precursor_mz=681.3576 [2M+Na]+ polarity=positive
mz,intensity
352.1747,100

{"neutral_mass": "329.1852", "formula": "C17H23N5O2", "precursor_ion": "C34H46N10NaO4+", "instrument": "Bruker timsTOF Pro 2", "collision_energy": "40 eV", "ccs": "260.6"}
